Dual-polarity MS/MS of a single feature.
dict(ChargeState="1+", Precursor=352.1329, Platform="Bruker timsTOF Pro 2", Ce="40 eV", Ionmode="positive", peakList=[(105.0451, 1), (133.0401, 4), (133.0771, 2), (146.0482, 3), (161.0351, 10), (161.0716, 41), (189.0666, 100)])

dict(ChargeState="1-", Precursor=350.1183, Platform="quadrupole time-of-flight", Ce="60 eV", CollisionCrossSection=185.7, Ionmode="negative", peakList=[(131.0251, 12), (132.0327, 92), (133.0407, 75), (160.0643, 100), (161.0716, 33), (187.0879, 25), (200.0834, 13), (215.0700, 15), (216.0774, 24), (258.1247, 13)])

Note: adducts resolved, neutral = 351.1256 from 352.1329 as [M+H]+, 351.1256 from 350.1183 as [M-H]-.
{"formula": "C16H21N3O4S", "fragments": "from the [M+H]+ precursor, 189.0666 C10H9N2O2+, 161.0716 C9H9N2O+, 161.0351 C8H5N2O2+, 133.0401 C7H5N2O+", "smiles": "C1C(C)S(=O)(=O)C(C)CN1C(=O)c1ccc2[nH]c(=O)n(CC)c2c1"}
